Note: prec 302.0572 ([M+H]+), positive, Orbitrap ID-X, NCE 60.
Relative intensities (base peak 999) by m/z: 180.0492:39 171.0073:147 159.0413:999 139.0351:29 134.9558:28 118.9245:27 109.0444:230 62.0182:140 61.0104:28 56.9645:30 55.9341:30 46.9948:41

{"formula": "C12H10F3N3OS", "rdbe": "8", "groups": "thioether; benzene ring; trifluoromethyl", "smiles": "Cc1n[nH]c(SCc2cccc(C(F)(F)F)c2)nc1=O"}
